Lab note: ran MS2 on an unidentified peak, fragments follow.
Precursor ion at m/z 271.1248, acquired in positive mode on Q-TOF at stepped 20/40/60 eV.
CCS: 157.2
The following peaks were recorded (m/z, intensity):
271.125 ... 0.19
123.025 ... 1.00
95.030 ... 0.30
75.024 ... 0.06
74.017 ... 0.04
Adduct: [M+H]+
Formula: C16H15FN2O
Groups: amide, benzene ring, pyridine, aryl fluoride
Smiles: O=C(c1ccccc1F)N(Cc1ccccn1)C1CC1
